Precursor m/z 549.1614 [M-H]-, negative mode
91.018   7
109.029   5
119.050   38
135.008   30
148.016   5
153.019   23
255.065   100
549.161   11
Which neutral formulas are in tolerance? C24H23F5N8S (0.0 ppm), C26H30O13 (+0.1 ppm), C21H34Cl2F6O5 (-0.1 ppm), C15H23F5N10O7 (+2.8 ppm), C19H26F4N10OS2 (+3.3 ppm); 316 CHNOPSFCl formulas within 5 ppm. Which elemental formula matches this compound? C26H30O13. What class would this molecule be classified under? Phenylpropanoids and polyketides > Flavonoids. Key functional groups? ketone; phenol; alcohol; glycoside; benzene ring. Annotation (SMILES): O=C(C=Cc1ccc(O)cc1)c1ccc(OC2OC(CO)C(O)C(O)C2OC2OCC(O)(CO)C2O)cc1O. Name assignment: Licraside. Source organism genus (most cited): Glycyrrhiza. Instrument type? Orbitrap ID-X. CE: NCE 20/45/60 merged.
